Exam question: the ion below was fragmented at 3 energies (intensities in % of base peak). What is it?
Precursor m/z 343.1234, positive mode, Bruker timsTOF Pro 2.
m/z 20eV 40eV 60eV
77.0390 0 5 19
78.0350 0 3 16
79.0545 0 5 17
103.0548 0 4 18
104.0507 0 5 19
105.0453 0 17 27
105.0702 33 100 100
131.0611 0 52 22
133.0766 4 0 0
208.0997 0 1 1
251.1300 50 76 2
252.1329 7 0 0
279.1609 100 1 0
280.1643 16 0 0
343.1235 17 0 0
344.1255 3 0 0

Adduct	[M+H]+
Fragments	105.0702 C8H9+; 103.0548 C8H7+; 79.0545 C6H7+; 78.0350 C5H4N+; 77.0390 C6H5+
Formula	C17H18N4O2S
Smiles	c1ccnc(-c2nnc(S(=O)(=O)Cc3cccc(C)c3)n2CC)c1
